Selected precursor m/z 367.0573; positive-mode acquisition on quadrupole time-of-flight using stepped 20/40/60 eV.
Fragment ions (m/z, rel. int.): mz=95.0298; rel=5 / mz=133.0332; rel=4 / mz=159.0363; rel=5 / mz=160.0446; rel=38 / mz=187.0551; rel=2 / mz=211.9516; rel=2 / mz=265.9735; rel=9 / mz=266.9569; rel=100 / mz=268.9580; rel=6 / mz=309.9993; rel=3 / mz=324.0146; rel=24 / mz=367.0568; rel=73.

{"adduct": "[M+H]+", "formula": "C15H16BrFN4O", "smiles": "O=C(c1nn(-c2ccc(F)cc2)cc1Br)N1CCCNCC1"}
